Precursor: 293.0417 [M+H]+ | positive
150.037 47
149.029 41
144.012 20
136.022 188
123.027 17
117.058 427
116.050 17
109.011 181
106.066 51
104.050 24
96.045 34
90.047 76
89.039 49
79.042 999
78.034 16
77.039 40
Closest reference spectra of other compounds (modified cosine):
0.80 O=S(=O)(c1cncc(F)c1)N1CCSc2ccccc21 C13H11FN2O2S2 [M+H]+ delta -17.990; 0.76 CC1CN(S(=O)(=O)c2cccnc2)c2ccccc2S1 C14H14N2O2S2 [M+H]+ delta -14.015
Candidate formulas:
C13H12N2O2S2 (+1.4 ppm), C8H13ClN6S2 (+4.3 ppm), C8H14ClFO8 (-5.8 ppm), C9H12ClF3O5 (+6.5 ppm); 70 CHNOPSFCl formulas within 10 ppm
Which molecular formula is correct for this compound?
C13H12N2O2S2
SMILES:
O=S(=O)(c1cccnc1)N1CCSc2ccccc21
Instrument:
Bruker timsTOF Pro 2
Energy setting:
60 eV
CCS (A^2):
159.9
